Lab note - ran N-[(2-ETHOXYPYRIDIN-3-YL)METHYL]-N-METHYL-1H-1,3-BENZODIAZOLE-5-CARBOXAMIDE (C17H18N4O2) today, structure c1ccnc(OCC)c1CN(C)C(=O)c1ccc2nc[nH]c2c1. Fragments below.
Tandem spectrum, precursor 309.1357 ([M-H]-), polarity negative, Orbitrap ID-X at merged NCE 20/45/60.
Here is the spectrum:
309.1356[100]
202.0977[4]
174.0663[67]
172.0508[29]
117.0451[20]
116.0374[12]
92.0373[2]
